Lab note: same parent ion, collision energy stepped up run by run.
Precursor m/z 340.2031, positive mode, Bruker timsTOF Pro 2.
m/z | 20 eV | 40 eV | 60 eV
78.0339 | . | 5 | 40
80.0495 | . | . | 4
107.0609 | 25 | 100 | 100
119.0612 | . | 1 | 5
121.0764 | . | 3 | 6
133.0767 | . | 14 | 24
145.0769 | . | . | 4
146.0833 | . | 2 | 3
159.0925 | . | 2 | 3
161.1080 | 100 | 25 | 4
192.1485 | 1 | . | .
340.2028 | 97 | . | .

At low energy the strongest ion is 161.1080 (C10H13N2+), but at high energy 107.0609 (C6H7N2+) outgrows it.
1. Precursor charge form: [M+H]+
2. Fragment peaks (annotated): 161.1080 C10H13N2+; 133.0767 C8H9N2+; 107.0609 C6H7N2+; 78.0339 C5H4N+
3. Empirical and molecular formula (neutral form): C20H25N3O2
4. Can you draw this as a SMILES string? Cc1ccccc1OCC(=O)N(C)C1CCN(c2ccccn2)CC1
